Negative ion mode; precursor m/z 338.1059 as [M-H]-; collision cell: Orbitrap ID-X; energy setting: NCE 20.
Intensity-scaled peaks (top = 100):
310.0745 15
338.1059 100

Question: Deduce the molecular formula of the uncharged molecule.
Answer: C19H18ClN3O
Question: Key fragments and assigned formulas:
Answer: 310.0745 C17H13ClN3O-
Question: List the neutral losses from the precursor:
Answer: C2H4 (ethylene) to 310.0745
Question: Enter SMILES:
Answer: O=C(Cc1c[nH]c2ncccc12)NC1(c2ccc(Cl)cc2)CCC1
